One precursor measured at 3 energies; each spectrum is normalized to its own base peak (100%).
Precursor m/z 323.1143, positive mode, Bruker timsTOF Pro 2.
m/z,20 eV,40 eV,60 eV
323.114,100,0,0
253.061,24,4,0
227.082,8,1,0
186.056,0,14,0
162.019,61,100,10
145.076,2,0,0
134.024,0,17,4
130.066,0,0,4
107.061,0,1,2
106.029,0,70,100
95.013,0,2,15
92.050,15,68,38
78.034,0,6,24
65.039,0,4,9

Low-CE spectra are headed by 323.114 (C17H15N4O3+); high-CE spectra are headed by 106.029 (C6H4NO+).
How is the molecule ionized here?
[M+H]+
Formula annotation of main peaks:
253.061 C14H9N2O3+, 162.019 C8H4NO3+, 134.024 C7H4NO2+, 106.029 C6H4NO+, 92.050 C6H6N+, 78.034 C5H4N+
Which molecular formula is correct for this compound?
C17H14N4O3
Structure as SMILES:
N#CCCN(Cc1cccnc1)C(=O)c1ncoc1-c1ccco1
